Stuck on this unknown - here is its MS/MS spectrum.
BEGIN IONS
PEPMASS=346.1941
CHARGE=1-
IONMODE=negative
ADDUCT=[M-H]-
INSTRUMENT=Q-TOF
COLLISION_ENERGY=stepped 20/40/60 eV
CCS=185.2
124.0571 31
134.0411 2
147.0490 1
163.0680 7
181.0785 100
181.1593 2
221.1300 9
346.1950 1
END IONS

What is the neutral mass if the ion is [M-H]-? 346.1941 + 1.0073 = 347.2014 Da.
formula_candidates=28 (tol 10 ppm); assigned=C19H26FN3O2; error=+1.4 ppm; rdbe=8
Fragment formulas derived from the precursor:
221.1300 C12H17N2O2-, loss of C7H8FN
181.0785 C9H10FN2O-, loss of C10H15NO
163.0680 C9H8FN2-, loss of C10H17NO2
124.0571 C7H7FN-, loss of C12H18N2O2
Rough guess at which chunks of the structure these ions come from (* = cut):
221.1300 *C(=O)CNC(=O)NC(C)C1CC2CCC1C2
181.0785 *NCC(=O)Nc1cc(F)ccc1C
124.0571 *Nc1cc(F)ccc1C
The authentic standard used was 2-{[(1-{bicyclo[2.2.1]heptan-2-yl}ethyl)carbamoyl]amino}-N-(5-fluoro-2-methylphenyl)acetamide, C19H26FN3O2, SMILES Cc1ccc(F)cc1NC(=O)CNC(=O)NC(C)C1CC2CCC1C2.
